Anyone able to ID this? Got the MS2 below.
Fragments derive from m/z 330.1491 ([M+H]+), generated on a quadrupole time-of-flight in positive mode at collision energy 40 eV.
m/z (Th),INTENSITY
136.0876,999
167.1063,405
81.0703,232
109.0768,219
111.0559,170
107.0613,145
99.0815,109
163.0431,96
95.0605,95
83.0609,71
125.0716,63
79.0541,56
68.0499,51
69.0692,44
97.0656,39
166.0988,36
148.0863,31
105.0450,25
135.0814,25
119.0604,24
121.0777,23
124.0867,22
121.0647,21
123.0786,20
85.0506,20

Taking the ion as [M+H]+, the neutral mass is 330.1491 - 1.0073 = 329.1418 Da.
Formula: C14H23N3O4S, +2.7 ppm, RDBE 5 (one of 47 candidates at 10 ppm).
Consistent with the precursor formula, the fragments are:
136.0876 C7H10N3+, loss of C7H14O4S
111.0559 C5H7N2O+, loss of C9H17NO3S
109.0768 C6H9N2+, loss of C8H15NO4S
107.0613 C6H7N2+, loss of C8H17NO4S
81.0703 C6H9+, loss of C8H15N3O4S
The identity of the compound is Cn1cc(C2CN(S(=O)(=O)CC3CCOCC3)CCO2)cn1, formula C14H23N3O4S.
